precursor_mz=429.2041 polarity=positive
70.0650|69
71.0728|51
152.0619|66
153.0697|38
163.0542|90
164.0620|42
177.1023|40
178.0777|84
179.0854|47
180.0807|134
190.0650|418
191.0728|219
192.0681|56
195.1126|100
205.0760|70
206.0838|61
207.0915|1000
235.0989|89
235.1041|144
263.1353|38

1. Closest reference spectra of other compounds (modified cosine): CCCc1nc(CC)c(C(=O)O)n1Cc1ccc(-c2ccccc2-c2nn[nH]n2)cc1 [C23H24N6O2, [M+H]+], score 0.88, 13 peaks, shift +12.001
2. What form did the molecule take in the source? [M+H-H2O]+
3. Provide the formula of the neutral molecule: C24H26N6O3
4. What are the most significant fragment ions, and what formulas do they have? 207.0915 C14H11N2+; 195.1126 C10H15N2O2+; 163.0542 C13H7+
5. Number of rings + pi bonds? 15
6. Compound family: Benzene and substituted derivatives / Biphenyls and derivatives
7. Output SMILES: CCCc1nc(C(C)(C)O)c(C(=O)O)n1Cc1ccc(-c2ccccc2-c2nn[nH]n2)cc1
8. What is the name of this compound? Olmesartan
9. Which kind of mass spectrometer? Orbitrap ID-X, MSn scans merged into one pseudo-MS2
10. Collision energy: stepped or merged NCE 20/30/40/60
